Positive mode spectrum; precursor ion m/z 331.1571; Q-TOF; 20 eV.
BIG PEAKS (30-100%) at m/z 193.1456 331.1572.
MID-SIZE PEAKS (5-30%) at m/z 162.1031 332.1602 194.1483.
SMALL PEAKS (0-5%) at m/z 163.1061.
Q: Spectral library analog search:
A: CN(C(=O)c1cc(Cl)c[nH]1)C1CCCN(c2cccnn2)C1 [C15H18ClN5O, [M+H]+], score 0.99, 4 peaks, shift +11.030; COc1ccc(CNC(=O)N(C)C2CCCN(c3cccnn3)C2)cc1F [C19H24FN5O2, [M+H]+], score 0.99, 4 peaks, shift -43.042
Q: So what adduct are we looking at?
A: [M+H]+
Q: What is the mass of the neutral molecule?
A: 330.1492
Q: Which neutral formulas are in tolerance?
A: C12H22F4N4S (-0.9 ppm), C17H19FN4O2 (+1.9 ppm), C9H24ClFN8S (-5.7 ppm), C16H23FO6 (+5.9 ppm); 50 CHNOPSFCl formulas within 10 ppm
Q: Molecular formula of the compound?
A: C17H19FN4O2
Q: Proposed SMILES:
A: CN(C(=O)c1cc(F)ccc1O)C1CCCN(c2cccnn2)C1
